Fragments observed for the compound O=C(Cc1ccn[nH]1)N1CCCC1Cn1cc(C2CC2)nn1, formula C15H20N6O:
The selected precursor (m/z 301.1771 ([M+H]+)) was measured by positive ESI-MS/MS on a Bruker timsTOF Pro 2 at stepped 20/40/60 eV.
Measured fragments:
strong (>30%): 192.1144 [C10H14N3O+]
medium (5-30%): 81.0456 [C4H5N2+] 84.0816 [C5H10N+]
